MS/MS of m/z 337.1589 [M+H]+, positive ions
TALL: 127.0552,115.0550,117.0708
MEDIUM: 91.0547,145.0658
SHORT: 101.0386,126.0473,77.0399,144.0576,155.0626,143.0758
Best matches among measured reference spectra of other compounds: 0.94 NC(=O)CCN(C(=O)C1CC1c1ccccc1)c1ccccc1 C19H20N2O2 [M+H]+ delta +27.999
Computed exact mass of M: 336.1508
What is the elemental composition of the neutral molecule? C17H24N2O3S
Structurally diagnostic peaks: 91.0547 = benzyl/tropylium, 77.0399 = phenyl
In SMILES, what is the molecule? O=C(NCCS(=O)(=O)NCC1CCC1)C1CC1c1ccccc1
Which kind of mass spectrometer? Bruker timsTOF Pro 2
Collision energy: 60 eV
CCS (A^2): 263.3
